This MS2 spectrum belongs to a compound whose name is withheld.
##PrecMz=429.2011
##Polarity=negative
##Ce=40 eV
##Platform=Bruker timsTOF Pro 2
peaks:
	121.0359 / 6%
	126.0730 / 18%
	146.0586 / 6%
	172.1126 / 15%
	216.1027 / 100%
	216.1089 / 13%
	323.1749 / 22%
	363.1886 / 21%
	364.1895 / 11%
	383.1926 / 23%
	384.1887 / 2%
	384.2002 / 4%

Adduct [M+HCOO]- -> M = 429.2011 - 44.9982 = 384.2029 Da
Of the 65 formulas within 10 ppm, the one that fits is C20H27F3N2O2 (+1.1 ppm, RDBE 7).
Which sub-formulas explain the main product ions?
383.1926 C20H26F3N2O2-, loss of formic acid from the adduct (CH2O2)
363.1886 C20H25F2N2O2-, loss of CH3FO2
323.1749 C18H22F3N2-, loss of C3H6O4
216.1027 C13H14NO2-, loss of C8H14F3NO2
126.0730 C7H9FN-, loss of C14H19F2NO4
The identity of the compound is CC(C)(C)c1ccc(C(=O)NCC(=O)N2CCC(C(F)(F)F)C2(C)C)cc1, formula C20H27F3N2O2.
